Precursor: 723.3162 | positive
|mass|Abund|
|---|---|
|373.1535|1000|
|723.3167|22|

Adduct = [2M+Na]+
Formula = C21H22N2O3
Instrument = Bruker timsTOF Pro 2
Collision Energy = 20/40/60 eV combined
Ccs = 250.6
